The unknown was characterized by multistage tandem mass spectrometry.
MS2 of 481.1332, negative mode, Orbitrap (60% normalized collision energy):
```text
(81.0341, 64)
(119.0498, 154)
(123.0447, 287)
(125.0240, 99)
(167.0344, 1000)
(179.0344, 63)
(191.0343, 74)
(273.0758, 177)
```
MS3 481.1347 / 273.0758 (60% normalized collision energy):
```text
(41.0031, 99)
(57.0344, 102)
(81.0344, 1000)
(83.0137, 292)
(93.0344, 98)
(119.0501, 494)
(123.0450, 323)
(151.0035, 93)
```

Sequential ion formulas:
C22H25O12-, minus C7H12O7 gives C15H13O5-
By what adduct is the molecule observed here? [M+HCOO]-. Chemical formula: C21H24O10. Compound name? Trilobatin. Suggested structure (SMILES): C(Cc1ccc(O)cc1)C(=O)c1c(O)cc(OC2OC(CO)C(O)C(O)C2O)cc1O.
